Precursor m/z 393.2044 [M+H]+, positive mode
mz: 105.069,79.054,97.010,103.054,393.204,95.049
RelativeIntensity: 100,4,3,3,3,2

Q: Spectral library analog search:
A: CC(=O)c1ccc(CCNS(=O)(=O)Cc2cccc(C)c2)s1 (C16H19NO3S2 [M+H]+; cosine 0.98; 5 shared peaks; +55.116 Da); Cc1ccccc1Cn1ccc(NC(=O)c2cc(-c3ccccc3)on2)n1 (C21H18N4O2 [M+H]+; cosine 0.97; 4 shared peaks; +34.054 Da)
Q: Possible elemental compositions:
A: C15H30Cl2N8 (+0.2 ppm), C26H29FS (-0.7 ppm), C21H24N6O2 (+2.7 ppm), C15H26F2N6O4 (-3.2 ppm); 45 CHNOPSFCl formulas within 5 ppm
Q: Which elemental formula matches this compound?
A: C21H24N6O2
Q: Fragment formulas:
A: 105.069 C8H9+, 79.054 C6H7+
Q: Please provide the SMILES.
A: CCc1cc(CC)n(-c2nc3c(c(=O)[nH]c(=O)n3C)n2Cc2ccccc2C)n1
Q: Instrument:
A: Orbitrap ID-X
Q: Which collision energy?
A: merged NCE 20/30/60
